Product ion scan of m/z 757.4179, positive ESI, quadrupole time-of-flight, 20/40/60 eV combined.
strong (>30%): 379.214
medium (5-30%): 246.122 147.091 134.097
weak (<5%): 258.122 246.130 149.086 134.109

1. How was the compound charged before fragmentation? [2M+H]+
2. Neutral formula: C22H26N4O2
3. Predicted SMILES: CCc1ccccc1N1CC(C(=O)N2CCN(c3ccccn3)CC2)CC1=O
